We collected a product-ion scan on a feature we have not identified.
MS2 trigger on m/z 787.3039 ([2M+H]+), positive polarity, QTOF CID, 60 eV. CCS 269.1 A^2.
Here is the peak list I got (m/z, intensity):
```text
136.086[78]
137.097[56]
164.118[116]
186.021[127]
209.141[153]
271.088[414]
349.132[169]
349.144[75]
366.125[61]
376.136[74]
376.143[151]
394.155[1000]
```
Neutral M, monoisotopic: 393.1471. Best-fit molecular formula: C17H23N5O4S. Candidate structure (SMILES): CCOc1ccc(S(=O)(=O)NC2CCCN(c3ccnn3CC)C2=O)cn1. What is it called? 6-ethoxy-N-[1-(1-ethyl-1H-pyrazol-5-yl)-2-oxopiperidin-3-yl]pyridine-3-sulfonamide.
